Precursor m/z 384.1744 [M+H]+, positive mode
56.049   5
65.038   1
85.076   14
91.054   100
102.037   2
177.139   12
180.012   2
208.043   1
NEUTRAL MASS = 383.1667
FORMULA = C21H25N3O2S
GROUPS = ester; tertiary amine; aniline nitrogen; benzene ring; piperazine
SMILES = CCOC(=O)c1ccc(NC(=S)N2CCN(Cc3ccccc3)CC2)cc1
INSTRUMENT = Orbitrap ID-X
COLLISION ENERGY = NCE 60
